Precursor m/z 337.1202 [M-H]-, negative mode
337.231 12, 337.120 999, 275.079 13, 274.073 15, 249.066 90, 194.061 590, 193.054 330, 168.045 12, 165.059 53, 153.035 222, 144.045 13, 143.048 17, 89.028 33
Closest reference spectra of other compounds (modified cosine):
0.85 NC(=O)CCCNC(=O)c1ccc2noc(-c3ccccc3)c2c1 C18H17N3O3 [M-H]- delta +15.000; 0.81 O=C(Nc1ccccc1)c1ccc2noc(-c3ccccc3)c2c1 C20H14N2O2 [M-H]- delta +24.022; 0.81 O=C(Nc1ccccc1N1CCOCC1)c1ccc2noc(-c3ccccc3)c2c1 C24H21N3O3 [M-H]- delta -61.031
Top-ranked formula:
C19H18N2O4
What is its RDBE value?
12
Structure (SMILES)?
O=C(NCC1COCCO1)c1ccc2noc(-c3ccccc3)c2c1
MS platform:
Bruker timsTOF Pro 2
Energy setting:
20/40/60 eV combined
Collision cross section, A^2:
189.1
